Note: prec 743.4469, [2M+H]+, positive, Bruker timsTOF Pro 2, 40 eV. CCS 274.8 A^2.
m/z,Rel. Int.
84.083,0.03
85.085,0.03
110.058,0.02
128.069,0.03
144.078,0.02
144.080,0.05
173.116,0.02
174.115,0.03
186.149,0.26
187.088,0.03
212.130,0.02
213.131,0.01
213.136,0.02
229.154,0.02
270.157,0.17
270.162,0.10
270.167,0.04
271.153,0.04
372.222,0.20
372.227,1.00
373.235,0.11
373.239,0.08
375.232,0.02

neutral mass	371.2209
formula	C21H29N3O3
rdbe	9
smiles	O=C(NCCc1c[nH]c2ccccc12)N1CCC(OCC2CCCO2)CC1
